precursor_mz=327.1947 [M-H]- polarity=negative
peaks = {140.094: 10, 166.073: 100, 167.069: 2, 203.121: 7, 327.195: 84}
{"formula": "C17H24N6O", "precursor_ion": "C17H23N6O-", "rdbe": "9", "smiles": "n1nc(CNC(=O)N2Cc3ccccc3CC2CC)[nH]c1N(C)C", "instrument": "Bruker timsTOF Pro 2", "collision_energy": "20 eV", "ccs": "191.1"}
